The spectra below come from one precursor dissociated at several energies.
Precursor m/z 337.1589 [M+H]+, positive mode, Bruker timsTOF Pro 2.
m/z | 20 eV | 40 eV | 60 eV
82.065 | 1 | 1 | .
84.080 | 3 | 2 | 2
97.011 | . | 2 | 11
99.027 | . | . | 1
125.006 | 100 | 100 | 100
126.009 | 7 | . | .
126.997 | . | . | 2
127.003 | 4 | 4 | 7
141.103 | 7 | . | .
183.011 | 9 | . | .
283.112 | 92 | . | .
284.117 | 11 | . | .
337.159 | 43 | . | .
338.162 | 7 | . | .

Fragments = 283.112 C13H19N2O3S+; 125.006 C6H5OS+; 97.011 C5H5S+
Formula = C17H24N2O3S
Smiles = Cc1ccc(C(=O)NC2CCN(C(=O)COCC3CC3)CC2)s1
